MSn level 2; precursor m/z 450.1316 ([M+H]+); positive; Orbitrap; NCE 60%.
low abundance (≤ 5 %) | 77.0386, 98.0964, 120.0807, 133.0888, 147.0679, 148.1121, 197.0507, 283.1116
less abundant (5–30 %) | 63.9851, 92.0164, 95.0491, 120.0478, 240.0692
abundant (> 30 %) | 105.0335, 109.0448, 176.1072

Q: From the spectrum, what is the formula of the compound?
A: C21H24FN3O3S2
Q: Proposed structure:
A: CCN(CC)S(=O)(=O)c1ccc(C(=O)N2CCN=C2SCc2cccc(F)c2)cc1
